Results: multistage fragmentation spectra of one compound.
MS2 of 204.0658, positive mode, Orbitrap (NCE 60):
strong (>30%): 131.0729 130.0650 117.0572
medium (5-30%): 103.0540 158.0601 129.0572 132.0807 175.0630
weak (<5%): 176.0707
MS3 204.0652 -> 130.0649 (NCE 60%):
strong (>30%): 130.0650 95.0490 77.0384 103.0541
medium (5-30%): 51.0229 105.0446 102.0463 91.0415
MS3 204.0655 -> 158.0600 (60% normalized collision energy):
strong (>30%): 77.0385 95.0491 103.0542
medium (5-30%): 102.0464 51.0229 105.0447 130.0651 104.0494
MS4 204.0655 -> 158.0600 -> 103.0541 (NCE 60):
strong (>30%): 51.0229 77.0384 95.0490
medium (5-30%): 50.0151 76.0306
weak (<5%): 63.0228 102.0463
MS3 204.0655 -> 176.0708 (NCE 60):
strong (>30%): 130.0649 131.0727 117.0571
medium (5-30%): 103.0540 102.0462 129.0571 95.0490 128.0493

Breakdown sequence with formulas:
C11H10NO3+ -(C2H2O3)-> C9H8N+
C11H10NO3+ -(CH2O2)-> C10H8NO+ -(C2HNO)-> C8H7+
C11H10NO3+ -(CO)-> C10H10NO2+
Q: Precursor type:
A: [M+H]+
Q: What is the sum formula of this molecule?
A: C11H9NO3
Q: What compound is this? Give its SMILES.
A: Cc1nc(-c2ccco2)ccc1C(=O)O
